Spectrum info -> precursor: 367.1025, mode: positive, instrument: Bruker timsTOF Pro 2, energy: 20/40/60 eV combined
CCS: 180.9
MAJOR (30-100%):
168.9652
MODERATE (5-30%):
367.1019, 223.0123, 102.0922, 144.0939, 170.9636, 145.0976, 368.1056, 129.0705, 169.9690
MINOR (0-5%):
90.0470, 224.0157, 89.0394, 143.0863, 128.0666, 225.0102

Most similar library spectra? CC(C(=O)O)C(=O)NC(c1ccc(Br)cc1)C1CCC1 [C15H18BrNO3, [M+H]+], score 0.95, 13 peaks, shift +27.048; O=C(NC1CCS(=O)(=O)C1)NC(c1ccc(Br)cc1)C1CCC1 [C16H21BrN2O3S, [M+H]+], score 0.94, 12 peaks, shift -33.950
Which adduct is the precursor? [M+H]+
So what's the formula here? C17H23BrN2O2
Looking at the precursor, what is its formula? C17H24BrN2O2+
Proposed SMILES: CC1COCCN1C(=O)NC(c1ccc(Br)cc1)C1CCC1
